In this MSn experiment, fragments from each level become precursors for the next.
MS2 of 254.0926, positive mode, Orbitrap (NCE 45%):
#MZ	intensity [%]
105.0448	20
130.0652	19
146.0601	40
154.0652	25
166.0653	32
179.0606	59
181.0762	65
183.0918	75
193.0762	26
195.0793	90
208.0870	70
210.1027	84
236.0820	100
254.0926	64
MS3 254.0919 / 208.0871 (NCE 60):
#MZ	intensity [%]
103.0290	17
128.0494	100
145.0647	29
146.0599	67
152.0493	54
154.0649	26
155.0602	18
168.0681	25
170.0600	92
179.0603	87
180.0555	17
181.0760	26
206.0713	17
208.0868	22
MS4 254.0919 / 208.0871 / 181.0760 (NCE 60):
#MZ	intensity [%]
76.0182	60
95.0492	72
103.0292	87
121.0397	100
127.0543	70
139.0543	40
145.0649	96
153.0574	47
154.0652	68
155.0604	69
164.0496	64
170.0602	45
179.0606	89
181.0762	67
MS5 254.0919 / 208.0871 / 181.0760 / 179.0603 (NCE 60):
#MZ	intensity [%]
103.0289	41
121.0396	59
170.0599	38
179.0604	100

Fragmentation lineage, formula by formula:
C14H12N3O2+, minus CH2O2 gives C13H10N3+, minus CHN gives C12H9N2+, minus H2 gives C12H7N2+
adduct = [M+H]+
formula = C14H11N3O2
smiles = Cn1nc(C(=O)O)c2c(-c3ccccc3)ccnc21
